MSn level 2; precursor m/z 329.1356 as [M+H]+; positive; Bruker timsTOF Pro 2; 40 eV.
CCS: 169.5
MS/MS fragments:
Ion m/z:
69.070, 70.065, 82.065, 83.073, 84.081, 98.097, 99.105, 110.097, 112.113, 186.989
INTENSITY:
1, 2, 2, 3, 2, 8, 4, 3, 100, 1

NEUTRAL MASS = 328.1279
PRECURSOR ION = C15H25N2O2S2+
FRAGMENTS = 112.113 C7H14N+; 110.097 C7H12N+; 99.105 C6H13N+; 98.097 C6H12N+; 83.073 C5H9N+
FORMULA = C15H24N2O2S2
GROUPS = tertiary amine; sulfonamide; thioether; benzene ring; piperidine
NAME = N-methyl-N-[(1-methylpiperidin-4-yl)methyl]-2-(methylsulfanyl)benzene-1-sulfonamide
SMILES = CSc1ccccc1S(=O)(=O)N(C)CC1CCN(C)CC1
